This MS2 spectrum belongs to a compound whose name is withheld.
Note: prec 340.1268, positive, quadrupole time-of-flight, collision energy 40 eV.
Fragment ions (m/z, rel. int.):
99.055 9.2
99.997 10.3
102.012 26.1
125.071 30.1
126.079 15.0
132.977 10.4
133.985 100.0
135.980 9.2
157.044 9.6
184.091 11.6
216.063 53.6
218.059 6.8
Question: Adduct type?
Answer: [M+H]+
Question: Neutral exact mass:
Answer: 339.1188
Question: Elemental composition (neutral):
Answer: C14H21N5OS2
Question: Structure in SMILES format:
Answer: CCc1nnc(C(C)Sc2nnc(NC3CCCCC3)s2)o1
